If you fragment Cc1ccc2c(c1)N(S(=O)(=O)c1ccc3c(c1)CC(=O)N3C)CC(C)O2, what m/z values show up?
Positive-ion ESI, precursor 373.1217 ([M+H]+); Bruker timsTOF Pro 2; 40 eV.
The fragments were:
118.0661	4
122.0620	5
134.0603	48
145.0653	3
146.0605	3
147.0688	44
148.0772	4
162.0913	7
163.0999	100
